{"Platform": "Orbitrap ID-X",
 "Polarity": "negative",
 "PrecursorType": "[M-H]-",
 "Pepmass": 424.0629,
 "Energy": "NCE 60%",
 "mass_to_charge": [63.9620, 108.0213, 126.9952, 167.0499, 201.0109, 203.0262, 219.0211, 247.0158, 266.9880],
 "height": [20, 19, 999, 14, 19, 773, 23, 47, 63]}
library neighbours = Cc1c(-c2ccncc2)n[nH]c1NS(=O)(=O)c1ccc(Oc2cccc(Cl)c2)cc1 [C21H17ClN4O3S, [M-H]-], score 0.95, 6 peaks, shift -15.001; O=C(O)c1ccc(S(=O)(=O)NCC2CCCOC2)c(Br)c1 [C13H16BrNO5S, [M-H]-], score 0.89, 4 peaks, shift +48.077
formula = C19H20ClNO6S
fragments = 266.9880 C12H8ClO3S-, 203.0262 C12H8ClO-, 126.9952 C6H4ClO-
class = Benzene and substituted derivatives / Diphenylethers
smiles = O=C(NO)C1(CS(=O)(=O)c2ccc(Oc3ccc(Cl)cc3)cc2)CCOCC1
